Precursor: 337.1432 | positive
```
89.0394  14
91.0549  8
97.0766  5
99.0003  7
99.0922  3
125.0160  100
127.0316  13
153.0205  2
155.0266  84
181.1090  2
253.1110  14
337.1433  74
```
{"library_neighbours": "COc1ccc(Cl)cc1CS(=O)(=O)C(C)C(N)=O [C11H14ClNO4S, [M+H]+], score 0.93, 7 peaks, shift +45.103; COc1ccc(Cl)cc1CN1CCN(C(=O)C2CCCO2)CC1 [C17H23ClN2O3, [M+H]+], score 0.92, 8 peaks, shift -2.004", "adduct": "[M+H]+", "candidate_formulas": "C8H23Cl2FN8O (+1.0 ppm), C16H21ClN4O2 (+1.8 ppm), C15H26Cl2N2O2 (-3.6 ppm); 63 CHNOPSFCl formulas within 10 ppm", "formula": "C16H21ClN4O2", "smiles": "O(C)c1cccc(Cl)c1CN1CCN(Cc2noc(C)n2)CC1", "name": "1-[(2-chloro-6-methoxyphenyl)methyl]-4-[(5-methyl-1,2,4-oxadiazol-3-yl)methyl]piperazine", "instrument": "Bruker timsTOF Pro 2", "collision_energy": "stepped 20/40/60 eV", "ccs": "177.8"}
